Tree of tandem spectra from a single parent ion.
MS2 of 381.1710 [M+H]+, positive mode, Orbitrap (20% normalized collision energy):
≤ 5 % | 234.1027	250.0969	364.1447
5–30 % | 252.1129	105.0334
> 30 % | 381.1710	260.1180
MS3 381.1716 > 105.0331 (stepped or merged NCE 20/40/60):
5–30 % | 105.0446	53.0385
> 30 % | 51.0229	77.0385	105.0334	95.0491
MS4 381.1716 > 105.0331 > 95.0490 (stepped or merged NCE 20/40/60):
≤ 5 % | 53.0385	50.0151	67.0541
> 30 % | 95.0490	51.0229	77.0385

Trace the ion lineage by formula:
C24H21N4O+ -(C17H16N4)-> C7H5O+
Which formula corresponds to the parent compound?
C24H20N4O
Report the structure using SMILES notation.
O=C(NC(Cc1c[nH]c2ccccc12)c1nc2ccccc2[nH]1)c1ccccc1
